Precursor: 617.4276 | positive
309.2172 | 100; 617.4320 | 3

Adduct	[2M+H]+
Formula	C17H28N2O3
Precursor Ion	C34H57N4O6+
Groups	amide; lactam; piperidine
Smiles	CN1CC(C(=O)N2CCC(COC3CCCC3)CC2)CC1=O
Instrument	Bruker timsTOF Pro 2
Collision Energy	20 eV
Ccs	258.5
